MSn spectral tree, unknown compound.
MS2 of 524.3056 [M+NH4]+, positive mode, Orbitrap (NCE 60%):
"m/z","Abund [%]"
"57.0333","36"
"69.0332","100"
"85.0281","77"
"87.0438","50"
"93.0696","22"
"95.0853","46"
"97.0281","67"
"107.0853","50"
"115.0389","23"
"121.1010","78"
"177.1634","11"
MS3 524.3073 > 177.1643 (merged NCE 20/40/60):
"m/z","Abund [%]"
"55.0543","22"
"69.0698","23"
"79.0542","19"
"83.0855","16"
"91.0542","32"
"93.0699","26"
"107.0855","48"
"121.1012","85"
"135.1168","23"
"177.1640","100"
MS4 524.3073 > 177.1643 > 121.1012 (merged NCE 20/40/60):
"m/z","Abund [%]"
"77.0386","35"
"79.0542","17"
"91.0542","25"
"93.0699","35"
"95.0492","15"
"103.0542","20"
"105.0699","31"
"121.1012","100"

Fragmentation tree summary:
C24H46NO11+ -(C11H25NO11)-> C13H21+ -(C4H8)-> C9H13+
Formula: C24H42O11
Smiles: CC(O)C=CC1C(C)CC(OC2OC(COC3OCC(O)(CO)C3O)C(O)C(O)C2O)CC1(C)C
